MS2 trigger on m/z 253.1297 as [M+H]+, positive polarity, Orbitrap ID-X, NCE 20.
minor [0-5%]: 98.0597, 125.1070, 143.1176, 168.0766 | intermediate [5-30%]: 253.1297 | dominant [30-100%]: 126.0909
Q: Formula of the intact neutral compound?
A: C11H16N4O3
Q: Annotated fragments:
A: 168.0766 C7H10N3O2+, 143.1176 C7H15N2O+, 126.0909 C7H12NO+, 125.1070 C7H13N2+
Q: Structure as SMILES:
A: O=C1CC(C(=O)NCCCN2CCCC2=O)=NN1
